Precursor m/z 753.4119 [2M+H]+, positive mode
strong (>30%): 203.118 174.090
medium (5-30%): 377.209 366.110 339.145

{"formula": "C21H24N6O", "fragments": "377.209 C21H25N6O+; 203.118 C12H15N2O+; 174.090 C11H12NO+", "rdbe": "13", "groups": "lactam; tertiary amine; benzene ring", "name": "1-{[1-(2,6-dimethylphenyl)-1H-1,2,3,4-tetrazol-5-yl]methyl}-7-phenyl-1,4-diazepan-5-one", "smiles": "Cc1cccc(C)c1-n1nnnc1CN1CCNC(=O)CC1c1ccccc1", "instrument": "Bruker timsTOF Pro 2", "collision_energy": "40 eV", "ccs": "260.7"}
